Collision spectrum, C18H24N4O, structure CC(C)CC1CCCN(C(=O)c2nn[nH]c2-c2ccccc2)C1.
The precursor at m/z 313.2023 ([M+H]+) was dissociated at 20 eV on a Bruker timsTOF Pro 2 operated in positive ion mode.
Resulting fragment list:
140.144 8 C9H18N+
142.160 5 C9H20N+
146.060 10
172.051 12 C9H6N3O+
240.175 4
268.169 16
285.196 40
313.203 100 C18H25N4O+
CCS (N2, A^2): 256.9
